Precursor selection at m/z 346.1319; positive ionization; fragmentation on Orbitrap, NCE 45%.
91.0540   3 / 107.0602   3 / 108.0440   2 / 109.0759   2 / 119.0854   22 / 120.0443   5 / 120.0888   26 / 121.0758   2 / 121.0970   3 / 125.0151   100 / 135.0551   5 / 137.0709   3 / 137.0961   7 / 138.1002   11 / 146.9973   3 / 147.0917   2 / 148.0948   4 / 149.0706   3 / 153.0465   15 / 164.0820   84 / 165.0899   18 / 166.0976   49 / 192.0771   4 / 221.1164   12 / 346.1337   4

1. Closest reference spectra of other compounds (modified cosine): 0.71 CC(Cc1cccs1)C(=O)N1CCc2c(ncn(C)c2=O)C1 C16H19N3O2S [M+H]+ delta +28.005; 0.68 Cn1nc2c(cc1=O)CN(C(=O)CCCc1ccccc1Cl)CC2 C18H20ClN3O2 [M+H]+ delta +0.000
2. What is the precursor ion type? [M+H]+
3. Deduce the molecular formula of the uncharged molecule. C18H20ClN3O2
4. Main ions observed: 166.0976 C8H12N3O+; 164.0820 C8H10N3O+; 125.0151 C7H6Cl+
5. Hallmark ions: 125.0151 = chlorobenzyl, 91.0540 = benzyl/tropylium
6. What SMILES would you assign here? c1ccc(CC(C)C(=O)N2CCc3nn(C)c(=O)cc3C2)cc1Cl
